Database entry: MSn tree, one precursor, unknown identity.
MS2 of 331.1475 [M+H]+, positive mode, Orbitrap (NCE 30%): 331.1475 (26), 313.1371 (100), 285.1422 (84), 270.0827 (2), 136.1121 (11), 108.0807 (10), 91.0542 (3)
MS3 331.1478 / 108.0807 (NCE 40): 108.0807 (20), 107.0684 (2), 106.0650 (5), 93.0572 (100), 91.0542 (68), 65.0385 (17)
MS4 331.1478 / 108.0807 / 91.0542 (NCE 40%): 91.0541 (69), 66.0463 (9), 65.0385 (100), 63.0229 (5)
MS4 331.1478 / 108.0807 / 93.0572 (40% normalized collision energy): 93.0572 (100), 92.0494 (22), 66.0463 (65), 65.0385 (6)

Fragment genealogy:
C18H23N2O2S+, minus C11H13NO2S gives C7H10N+, minus H3N gives C7H7+
C18H23N2O2S+, minus C11H13NO2S gives C7H10N+, minus CH3 gives C6H7N+
FORMULA	C18H22N2O2S
SMILES	CCCC1CC(C)(c2csc(Nc3ccc(C)cc3)n2)OC1=O
NAME	5-Methyl-3-propyl-5-(2-p-tolylamino-thiazol-4-yl)-dihydro-furan-2-one
